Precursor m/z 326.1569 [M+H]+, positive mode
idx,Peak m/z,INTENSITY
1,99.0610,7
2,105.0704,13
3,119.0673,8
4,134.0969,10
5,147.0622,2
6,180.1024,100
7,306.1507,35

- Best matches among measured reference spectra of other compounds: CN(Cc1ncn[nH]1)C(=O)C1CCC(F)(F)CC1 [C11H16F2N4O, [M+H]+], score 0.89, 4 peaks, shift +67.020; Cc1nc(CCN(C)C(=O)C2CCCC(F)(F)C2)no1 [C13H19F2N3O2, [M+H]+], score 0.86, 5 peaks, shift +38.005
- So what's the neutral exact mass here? 325.1489
- Formula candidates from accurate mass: C14H22F3NO4 (-1.4 ppm), C17H21F2NO3 (+2.1 ppm), C13H20FN7S (+3.5 ppm), C14H28ClNO3S (+5.5 ppm); 32 CHNOPSFCl formulas within 10 ppm
- Suggest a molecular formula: C17H21F2NO3
- Identity: 2-[1-(4,4-difluorocyclohexyl)-N-(2-phenylethyl)formamido]acetic acid
- Report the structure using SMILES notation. O=C(O)CN(CCc1ccccc1)C(=O)C1CCC(F)(F)CC1
- Instrument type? Bruker timsTOF Pro 2
- Energy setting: 20 eV
- Collision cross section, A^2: 171.4
